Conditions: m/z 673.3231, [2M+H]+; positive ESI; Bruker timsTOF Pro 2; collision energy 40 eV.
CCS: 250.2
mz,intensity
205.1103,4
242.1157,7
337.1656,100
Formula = C19H20N4O2
Smiles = Cc1cccc2cc(C(=O)N3CCC(Nc4cccnn4)CC3)oc12
